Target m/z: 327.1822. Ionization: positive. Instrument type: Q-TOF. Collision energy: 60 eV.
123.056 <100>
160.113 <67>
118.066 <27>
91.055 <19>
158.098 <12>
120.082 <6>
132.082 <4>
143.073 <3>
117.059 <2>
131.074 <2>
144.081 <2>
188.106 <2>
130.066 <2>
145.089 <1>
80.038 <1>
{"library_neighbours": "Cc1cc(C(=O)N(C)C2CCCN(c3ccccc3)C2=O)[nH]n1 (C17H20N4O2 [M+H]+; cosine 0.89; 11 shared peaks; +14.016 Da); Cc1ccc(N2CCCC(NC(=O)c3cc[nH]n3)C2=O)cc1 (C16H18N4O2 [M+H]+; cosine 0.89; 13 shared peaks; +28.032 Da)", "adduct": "[M+H]+", "candidate_formulas": "C18H22N4O2 (+2.0 ppm), C14H27FO7 (+2.6 ppm), C15H26N4O2S (-8.3 ppm); 33 CHNOPSFCl formulas within 10 ppm", "formula": "C18H22N4O2", "groups": "amide; lactam; benzene ring; pyrazole", "smiles": "C1CCN(c2ccc(C)cc2)C(=O)C1NC(=O)c1cc(C)n(C)n1"}
